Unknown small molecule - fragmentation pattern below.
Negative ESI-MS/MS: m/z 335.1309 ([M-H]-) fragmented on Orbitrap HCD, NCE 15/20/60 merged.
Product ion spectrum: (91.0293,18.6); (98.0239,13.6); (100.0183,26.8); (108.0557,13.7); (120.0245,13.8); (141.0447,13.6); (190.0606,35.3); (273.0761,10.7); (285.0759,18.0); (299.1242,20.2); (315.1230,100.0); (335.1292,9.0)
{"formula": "C19H17FN4O", "smiles": "N#Cc1ccc(C(=O)NN=Cc2ccc(N3CCCC3)cc2)c(F)c1"}
